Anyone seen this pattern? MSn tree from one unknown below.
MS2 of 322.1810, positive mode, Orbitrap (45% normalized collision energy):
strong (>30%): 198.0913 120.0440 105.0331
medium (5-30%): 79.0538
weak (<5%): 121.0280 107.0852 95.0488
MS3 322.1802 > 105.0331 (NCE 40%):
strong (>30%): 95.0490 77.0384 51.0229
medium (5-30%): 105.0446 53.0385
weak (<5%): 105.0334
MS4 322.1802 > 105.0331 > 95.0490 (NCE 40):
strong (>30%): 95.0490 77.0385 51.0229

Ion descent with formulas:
C21H24NO2+ -(C14H19NO)-> C7H5O+
- Which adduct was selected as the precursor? [M+H]+
- Formula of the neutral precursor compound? C21H23NO2
- Deduced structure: C1CCC(CCC(=O)Nc2ccc(C(=O)c3ccccc3)cc2)C1
